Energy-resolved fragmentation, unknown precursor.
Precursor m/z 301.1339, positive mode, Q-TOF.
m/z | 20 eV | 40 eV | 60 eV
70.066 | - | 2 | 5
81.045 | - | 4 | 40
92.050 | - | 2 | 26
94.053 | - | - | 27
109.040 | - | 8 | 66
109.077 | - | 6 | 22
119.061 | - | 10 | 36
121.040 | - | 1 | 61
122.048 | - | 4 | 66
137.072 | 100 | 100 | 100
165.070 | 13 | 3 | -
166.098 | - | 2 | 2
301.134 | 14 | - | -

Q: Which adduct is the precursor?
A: [M+H]+
Q: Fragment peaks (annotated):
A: 165.070 C5H13N2O2S+, 137.072 C7H9N2O+, 122.048 C6H6N2O+, 121.040 C6H5N2O+, 119.061 C7H7N2+, 109.077 C6H9N2+, 94.053 C5H6N2+, 92.050 C6H6N+
Q: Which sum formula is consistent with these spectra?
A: C12H20N4O3S
Q: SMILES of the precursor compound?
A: CNS(=O)(=O)C1CCN(C(=O)c2cn[nH]c2C(C)C)C1
Q: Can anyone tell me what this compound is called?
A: N-methyl-1-[5-(propan-2-yl)-1H-pyrazole-4-carbonyl]pyrrolidine-3-sulfonamide
